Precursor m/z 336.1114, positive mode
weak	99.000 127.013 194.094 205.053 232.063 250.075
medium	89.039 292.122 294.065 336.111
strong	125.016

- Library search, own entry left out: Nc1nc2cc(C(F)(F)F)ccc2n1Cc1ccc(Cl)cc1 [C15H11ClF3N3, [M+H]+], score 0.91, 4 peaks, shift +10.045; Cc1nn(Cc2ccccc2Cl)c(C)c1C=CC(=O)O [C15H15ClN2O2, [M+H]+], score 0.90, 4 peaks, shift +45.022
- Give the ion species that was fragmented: [M+H]+
- Candidate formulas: C8H20Cl2FN7O2 (+0.5 ppm), C16H18ClN3O3 (+1.4 ppm), C8H19ClFN5O6 (+10.0 ppm); 72 CHNOPSFCl formulas within 10 ppm
- Neutral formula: C16H18ClN3O3
- Major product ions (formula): 294.065 C13H13ClN3O3+, 292.122 C15H19ClN3O+, 125.016 C7H6Cl+, 89.039 C7H5+
- Which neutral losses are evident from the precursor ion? C3H6 (propene) to 294.065; CO2 (carbon dioxide) to 292.122
- Translate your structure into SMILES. C(=O)(O)c1cnn(CC(=O)N(Cc2cccc(Cl)c2)C(C)C)c1
- MS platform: Bruker timsTOF Pro 2
- CE: stepped 20/40/60 eV
- Collision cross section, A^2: 177.7
